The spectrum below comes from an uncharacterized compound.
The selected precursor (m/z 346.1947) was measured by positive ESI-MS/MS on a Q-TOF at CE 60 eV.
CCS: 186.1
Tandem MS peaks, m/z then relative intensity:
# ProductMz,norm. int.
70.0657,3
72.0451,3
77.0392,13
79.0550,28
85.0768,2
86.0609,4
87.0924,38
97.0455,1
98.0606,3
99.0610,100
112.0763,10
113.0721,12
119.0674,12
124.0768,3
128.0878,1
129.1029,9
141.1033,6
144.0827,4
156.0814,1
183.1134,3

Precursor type [M+H]+; M(neutral) = 346.1947 - 1.0073 = 345.1874 Da.
10 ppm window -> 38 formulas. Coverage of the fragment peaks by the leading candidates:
C16H25F2N3O3 +3.0 ppm, 99%
C16H28FN3O2S -3.5 ppm, 95%
C19H24FN3O2 +6.3 ppm, 95%
In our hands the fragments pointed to C16H25F2N3O3: +3.0 ppm, RDBE 5.
Interpreting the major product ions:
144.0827 C7H11FNO+, loss of C9H15FN2O2
141.1033 C7H13N2O+, loss of C9H13F2NO2
129.1029 C6H13N2O+, loss of C10H13F2NO2
119.0674 C6H9F2+, loss of C10H17N3O3
113.0721 C5H9N2O+, loss of C11H17F2NO2
112.0763 C6H10NO+, loss of C10H16F2N2O2
99.0610 C6H8F+, loss of C10H18FN3O3
87.0924 C4H11N2+, loss of C12H15F2NO3
86.0609 C4H8NO+, loss of C12H18F2N2O2
Substructure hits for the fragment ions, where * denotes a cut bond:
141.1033 *CCC(=O)N1CCN(*)CC1
129.1029 *N1CCN(C(C)=O)CC1
119.0674 *C1CCC(F)(F)CC1
112.0763 *CCN(CC*)C(C)=O
Spectrum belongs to N-[3-(4-acetylpiperazin-1-yl)-3-oxopropyl]-4,4-difluorocyclohexane-1-carboxamide (C16H25F2N3O3); structure given as CC(=O)N1CCN(C(=O)CCNC(=O)C2CCC(F)(F)CC2)CC1.
